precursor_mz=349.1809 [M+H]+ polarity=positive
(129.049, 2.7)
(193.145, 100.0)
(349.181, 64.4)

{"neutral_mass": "348.1732", "formula": "C16H24N6OS", "name": "N-(4,5-dimethyl-1,3-thiazol-2-yl)-2-{3-[(1H-1,2,4-triazol-1-yl)methyl]piperidin-1-yl}propanamide", "smiles": "Cc1nc(NC(=O)C(C)N2CCCC(Cn3cncn3)C2)sc1C", "instrument": "Bruker timsTOF Pro 2", "collision_energy": "20 eV", "ccs": "183.7"}
